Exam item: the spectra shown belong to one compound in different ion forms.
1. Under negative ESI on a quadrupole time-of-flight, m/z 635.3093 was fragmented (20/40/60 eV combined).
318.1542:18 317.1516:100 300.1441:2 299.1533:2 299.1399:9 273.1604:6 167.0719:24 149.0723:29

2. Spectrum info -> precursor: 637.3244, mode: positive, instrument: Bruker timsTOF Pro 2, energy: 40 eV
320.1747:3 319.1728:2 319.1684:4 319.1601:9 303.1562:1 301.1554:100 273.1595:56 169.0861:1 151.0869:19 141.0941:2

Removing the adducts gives 318.1583 from 635.3093 as [2M-H]-, 318.1586 from 637.3244 as [2M+H]+.
Anyone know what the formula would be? C17H22N2O4. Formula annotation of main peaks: from the [2M-H]- precursor, 317.1516 C17H21N2O4-, 299.1399 C17H19N2O3-, 273.1604 C16H21N2O2-, 167.0719 C9H11O3-, 149.0723 C8H9N2O-. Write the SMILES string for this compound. c1cc(NC(=O)CC2(C(=O)O)CCCCC2)ccc1NC(C)=O.
